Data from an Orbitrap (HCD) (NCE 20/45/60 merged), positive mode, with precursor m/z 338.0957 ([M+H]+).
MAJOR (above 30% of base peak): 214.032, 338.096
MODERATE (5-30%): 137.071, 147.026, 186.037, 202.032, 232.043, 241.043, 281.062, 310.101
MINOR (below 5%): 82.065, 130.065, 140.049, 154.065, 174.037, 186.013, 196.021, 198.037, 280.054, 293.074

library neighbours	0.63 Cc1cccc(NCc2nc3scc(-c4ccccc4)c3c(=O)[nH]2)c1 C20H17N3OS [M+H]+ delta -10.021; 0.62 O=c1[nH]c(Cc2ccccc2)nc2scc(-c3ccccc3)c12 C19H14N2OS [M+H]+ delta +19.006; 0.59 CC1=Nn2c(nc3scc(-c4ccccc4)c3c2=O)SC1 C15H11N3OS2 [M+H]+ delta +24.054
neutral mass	337.0885
candidate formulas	C18H15N3O2S (-0.2 ppm), C17H17ClFNO3 (+1.0 ppm), C16H17FNO4P (+1.5 ppm), C11H15N9S2 (-2.3 ppm), C12H18Cl2FN5O (+3.5 ppm); 39 CHNOPSFCl formulas within 5 ppm
formula	C18H15N3O2S
smiles	CCCc1nc(-c2nc3scc(-c4ccccc4)c3c(=O)[nH]2)co1
